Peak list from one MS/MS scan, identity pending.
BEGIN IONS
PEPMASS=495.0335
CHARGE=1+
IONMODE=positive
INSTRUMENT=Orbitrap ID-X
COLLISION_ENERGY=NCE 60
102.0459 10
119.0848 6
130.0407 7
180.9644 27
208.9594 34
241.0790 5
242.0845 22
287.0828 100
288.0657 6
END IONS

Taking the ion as [M+H]+, the neutral mass is 495.0335 - 1.0073 = 494.0262 Da.
Elemental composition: C24H16BrFN2O4, -3.1 ppm, RDBE 17.
Which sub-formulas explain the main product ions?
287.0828 C15H12FN2O3+, loss of C9H5BrO
242.0845 C14H11FN2O+, loss of C10H6BrO3
208.9594 C9H6BrO+, loss of C15H11FN2O3
180.9644 C8H6Br+, loss of C16H11FN2O4
130.0407 C9H6O+, loss of C15H11BrFN2O3
102.0459 C8H6+, loss of C16H11BrFN2O4
The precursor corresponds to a C24H16BrFN2O4 species with structure O=C(O)Cc1ccc2oc(-c3ccc(NC(=O)C=Cc4ccc(Br)cc4)c(F)c3)nc2c1.
